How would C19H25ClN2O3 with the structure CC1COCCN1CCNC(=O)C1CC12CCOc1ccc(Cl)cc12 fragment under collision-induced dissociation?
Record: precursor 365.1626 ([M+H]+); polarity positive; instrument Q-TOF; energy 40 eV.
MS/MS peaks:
MINOR, up to 5%:
98.061 [C5H8NO+] / 157.066 [C11H9O+] / 165.011 [C9H6ClO+] / 185.060 [C12H9O2+] / 186.068 / 203.027 [C12H8ClO+] / 220.053 [C12H11ClNO+] / 228.102 [C14H14NO2+] / 229.110
MODERATE, 5 to 30%:
128.108 [C7H14NO+] / 158.073 / 179.027 [C10H8ClO+] / 221.037 [C12H10ClO2+] / 235.040
MAJOR, over 30%:
193.042 [C11H10ClO+] / 264.079 [C14H15ClNO2+]
